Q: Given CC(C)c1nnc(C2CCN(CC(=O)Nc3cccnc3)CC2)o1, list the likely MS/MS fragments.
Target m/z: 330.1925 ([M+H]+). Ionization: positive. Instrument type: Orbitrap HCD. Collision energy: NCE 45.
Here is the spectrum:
208.144 ... 100
96.081 ... 97
165.102 ... 11
196.144 ... 3
139.087 ... 3
107.060 ... 2
